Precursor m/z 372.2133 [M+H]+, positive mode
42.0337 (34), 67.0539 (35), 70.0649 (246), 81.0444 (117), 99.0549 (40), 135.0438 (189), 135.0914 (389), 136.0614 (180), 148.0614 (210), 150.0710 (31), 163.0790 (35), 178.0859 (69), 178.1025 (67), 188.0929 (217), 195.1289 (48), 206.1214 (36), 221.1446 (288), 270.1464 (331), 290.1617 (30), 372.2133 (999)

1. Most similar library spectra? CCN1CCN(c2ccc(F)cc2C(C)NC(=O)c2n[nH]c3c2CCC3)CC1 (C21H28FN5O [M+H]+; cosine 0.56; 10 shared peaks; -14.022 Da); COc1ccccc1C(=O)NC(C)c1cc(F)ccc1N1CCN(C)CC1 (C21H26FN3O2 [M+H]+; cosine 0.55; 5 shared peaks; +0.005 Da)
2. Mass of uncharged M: 371.2070
3. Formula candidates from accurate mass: C23H27F2NO (-0.1 ppm), C18H25N7O2 (-2.6 ppm), C16H34ClNO6 (-3.9 ppm); 24 CHNOPSFCl formulas within 5 ppm
4. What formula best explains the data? C18H25N7O2
5. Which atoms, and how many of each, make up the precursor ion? C18H26N7O2+
6. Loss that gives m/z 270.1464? C5H10O2
7. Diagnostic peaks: 136.0614 = protonated adenine
8. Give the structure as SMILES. CC(CO)(CO)Cn1cnc2c(N3CCCC(c4ccn[nH]4)C3)ncnc21
9. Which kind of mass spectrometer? Orbitrap ID-X
10. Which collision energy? NCE 20/60 merged
